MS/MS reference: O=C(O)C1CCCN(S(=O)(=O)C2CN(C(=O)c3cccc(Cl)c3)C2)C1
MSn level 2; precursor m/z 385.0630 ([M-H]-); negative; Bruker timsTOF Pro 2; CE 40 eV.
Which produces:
TALL, >30%: 277.112 | MEDIUM, 5-30%: 148.044 [C5H10NO2S-]	209.049	154.006 [C7H5ClNO-]	193.030	194.038 [C10H9ClNO-]	111.001 [C6H4Cl-]	180.022 [C9H7ClNO-]	208.040	341.073 [C15H18ClN2O3S-] | SHORT, <5%: 128.072 [C6H10NO2-]	192.023 [C10H7ClNO-]	94.030 [C5H4NO-]	64.971 [HO2S-]	63.962 [O2S-]
